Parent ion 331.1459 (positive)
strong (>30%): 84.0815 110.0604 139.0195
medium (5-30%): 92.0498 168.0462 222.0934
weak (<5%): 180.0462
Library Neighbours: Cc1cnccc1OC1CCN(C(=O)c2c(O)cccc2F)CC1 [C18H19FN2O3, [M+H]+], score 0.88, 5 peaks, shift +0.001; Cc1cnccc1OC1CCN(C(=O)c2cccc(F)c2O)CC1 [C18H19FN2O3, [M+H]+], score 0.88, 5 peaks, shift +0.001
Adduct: [M+H]+
Formula: C18H19FN2O3
Diagnostic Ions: 84.0815 = tetrahydropyridinium (piperidine type)
Smiles: Cc1cccc(OC2CCN(C(=O)c3c(O)cccc3F)CC2)n1
Instrument: Bruker timsTOF Pro 2
Collision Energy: 40 eV
Ccs: 168.9
